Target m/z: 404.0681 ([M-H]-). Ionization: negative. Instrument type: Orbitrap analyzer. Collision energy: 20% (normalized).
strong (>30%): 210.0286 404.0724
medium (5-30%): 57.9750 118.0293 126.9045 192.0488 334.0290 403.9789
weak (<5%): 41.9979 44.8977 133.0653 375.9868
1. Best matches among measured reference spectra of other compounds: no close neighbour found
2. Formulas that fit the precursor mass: C19H14F3N3O2S (-1.2 ppm), C10H16F4N7O2PS (-1.5 ppm), C14H23ClF2NO4PS (+2.9 ppm); 103 CHNOPSFCl formulas within 5 ppm
3. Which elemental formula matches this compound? C19H14F3N3O2S
4. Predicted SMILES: CC1(C)C(=O)N(c2ccc(C#N)c(C(F)(F)F)c2)C(=S)N1c1ccc(O)cc1
